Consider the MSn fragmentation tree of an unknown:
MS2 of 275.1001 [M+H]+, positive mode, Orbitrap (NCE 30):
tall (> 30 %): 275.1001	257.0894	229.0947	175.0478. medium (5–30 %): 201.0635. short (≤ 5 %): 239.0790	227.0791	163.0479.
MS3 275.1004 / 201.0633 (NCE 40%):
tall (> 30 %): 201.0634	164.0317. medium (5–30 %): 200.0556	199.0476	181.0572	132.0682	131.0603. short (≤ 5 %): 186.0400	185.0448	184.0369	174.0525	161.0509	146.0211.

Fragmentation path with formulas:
C12H14F3N2O2+, minus C3H6O2 gives C9H8F3N2+
What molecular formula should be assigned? C12H13F3N2O2. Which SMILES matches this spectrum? c1cc(C(F)(F)F)cnc1N1CCC(C(=O)O)CC1.
